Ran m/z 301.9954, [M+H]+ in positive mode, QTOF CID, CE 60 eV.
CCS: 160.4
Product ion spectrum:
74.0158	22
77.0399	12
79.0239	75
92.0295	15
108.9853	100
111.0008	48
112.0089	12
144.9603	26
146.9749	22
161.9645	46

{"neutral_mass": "300.9884", "precursor_ion": "C10H9Cl2F3NO2+", "fragments": "146.9749 C6H5Cl2+; 144.9603 C6H3Cl2+; 79.0239 C2H3F2N+", "formula": "C10H8Cl2F3NO2", "rdbe": "5", "groups": "amide, benzene ring, trifluoromethyl, aryl chloride", "smiles": "O=C(COc1ccc(Cl)cc1Cl)NCC(F)(F)F"}
